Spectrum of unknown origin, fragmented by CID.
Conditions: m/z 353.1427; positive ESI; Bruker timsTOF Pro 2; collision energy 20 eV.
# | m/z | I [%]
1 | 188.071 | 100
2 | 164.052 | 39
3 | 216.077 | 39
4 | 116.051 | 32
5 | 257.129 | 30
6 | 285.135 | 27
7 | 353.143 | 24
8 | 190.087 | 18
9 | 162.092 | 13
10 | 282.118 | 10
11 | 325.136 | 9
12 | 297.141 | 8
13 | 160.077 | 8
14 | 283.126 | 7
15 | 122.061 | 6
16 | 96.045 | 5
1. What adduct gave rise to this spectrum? [M+H]+
2. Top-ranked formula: C16H18F2N4O3
3. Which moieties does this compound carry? amide, methoxy, benzene ring, pyrrolidine
4. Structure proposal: COc1ccc(-n2nnc(C(=O)N3CCC(OC(F)F)C3)c2C)cc1
